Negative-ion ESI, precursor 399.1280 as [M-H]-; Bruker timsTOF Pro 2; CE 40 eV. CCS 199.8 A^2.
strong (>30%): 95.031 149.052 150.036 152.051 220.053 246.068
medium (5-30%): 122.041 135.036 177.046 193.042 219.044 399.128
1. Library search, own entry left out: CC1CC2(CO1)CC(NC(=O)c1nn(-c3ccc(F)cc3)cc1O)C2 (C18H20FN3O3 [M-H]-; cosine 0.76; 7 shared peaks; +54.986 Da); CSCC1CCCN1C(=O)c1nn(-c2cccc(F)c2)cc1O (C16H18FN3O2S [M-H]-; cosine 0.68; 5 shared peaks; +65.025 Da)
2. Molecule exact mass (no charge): 400.1347
3. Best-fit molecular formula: C20H18F2N4O3
4. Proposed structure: Cc1ccc(C(=O)NCCNC(=O)c2nn(-c3ccc(F)cc3)cc2O)cc1F
